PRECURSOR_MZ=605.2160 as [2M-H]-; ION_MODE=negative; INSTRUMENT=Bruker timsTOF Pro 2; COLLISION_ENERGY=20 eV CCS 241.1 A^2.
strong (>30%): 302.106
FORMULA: C17H13N5O
PRECURSOR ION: C34H25N10O2-
FRAGMENTS: 302.106 C17H12N5O-
